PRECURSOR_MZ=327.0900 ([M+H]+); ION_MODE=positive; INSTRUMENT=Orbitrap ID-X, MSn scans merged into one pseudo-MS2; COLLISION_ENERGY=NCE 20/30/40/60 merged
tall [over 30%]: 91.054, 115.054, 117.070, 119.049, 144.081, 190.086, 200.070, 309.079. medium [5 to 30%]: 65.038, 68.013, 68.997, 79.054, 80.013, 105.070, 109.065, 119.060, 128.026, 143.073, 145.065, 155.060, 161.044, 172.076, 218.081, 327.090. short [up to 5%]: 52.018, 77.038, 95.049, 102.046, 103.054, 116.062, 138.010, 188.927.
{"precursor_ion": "C18H16ClN2O2+", "formula": "C18H15ClN2O2", "rdbe": "12", "groups": "amide, benzene ring, aryl chloride", "smiles": "Cc1ccc(-c2cc(CC(=O)Nc3ccc(Cl)cc3)no2)cc1"}
